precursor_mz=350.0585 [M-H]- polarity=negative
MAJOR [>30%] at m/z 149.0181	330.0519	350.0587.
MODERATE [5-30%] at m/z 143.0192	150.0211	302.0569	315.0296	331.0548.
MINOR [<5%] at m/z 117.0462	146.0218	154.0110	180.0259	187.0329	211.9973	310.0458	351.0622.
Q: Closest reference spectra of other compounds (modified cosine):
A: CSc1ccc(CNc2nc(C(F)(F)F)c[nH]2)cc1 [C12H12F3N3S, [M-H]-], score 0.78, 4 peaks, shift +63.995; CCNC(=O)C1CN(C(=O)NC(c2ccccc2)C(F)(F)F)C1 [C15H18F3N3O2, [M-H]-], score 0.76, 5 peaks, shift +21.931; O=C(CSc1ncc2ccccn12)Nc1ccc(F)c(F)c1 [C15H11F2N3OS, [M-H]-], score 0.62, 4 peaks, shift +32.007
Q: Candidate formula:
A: C16H12F3N3OS
Q: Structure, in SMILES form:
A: CC(Sc1ncc2ccccn12)C(=O)Nc1ccc(F)c(F)c1F
Q: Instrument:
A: Bruker timsTOF Pro 2
Q: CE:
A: 20 eV
Q: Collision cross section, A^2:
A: 170.8
